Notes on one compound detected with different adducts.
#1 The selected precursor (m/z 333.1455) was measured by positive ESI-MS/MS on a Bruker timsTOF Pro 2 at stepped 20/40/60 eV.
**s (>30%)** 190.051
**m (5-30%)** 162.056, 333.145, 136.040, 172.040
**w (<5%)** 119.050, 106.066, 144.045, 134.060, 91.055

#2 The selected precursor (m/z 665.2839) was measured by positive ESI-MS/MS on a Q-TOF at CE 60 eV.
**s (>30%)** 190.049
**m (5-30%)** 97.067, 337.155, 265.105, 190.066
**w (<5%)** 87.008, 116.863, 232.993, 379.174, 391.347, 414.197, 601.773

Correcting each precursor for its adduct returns 332.1382 from 333.1455 as [M+H]+; 332.1383 from 665.2839 as [2M+H]+.
What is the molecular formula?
C17H20N2O5
Can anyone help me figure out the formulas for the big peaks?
from the [2M+H]+ precursor, 190.049 C10H8NO3+
Deduced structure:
CC1Oc2c(cccc2C(=O)N2CC(C(=O)O)CCC2C)NC1=O
